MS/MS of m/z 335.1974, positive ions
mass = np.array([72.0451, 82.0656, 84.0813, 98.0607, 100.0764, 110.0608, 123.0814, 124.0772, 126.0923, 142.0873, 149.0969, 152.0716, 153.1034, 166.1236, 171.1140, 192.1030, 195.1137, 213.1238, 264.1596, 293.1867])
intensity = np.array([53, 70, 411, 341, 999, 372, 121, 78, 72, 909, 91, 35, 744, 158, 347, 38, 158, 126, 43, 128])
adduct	[M+H]+
formula	C18H26N2O4
fragments	153.1034 C8H13N2O+, 142.0873 C7H12NO2+, 110.0608 C6H8NO+, 100.0764 C5H10NO+, 84.0813 C5H10N+
smiles	CC(=O)N1CCCC(O)(C(=O)NCCOc2cc(C)cc(C)c2)C1
name	1-acetyl-N-[2-(3,5-dimethylphenoxy)ethyl]-3-hydroxypiperidine-3-carboxamide
instrument	Bruker timsTOF Pro 2
collision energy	40 eV
ccs	176.7
